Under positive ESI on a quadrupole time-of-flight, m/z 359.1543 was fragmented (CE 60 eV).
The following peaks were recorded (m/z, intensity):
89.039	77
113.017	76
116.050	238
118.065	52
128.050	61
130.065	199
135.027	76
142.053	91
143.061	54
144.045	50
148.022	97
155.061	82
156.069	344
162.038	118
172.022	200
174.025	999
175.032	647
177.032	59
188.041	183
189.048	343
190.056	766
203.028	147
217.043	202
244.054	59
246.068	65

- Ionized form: [M+H]+
- For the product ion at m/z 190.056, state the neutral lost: C8H13N2O2
- Formula: C18H22N4O2S
- Resolved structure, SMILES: CSc1nccn1-c1cccc(C(=O)N(C)CC(=O)N2CCCC2)c1
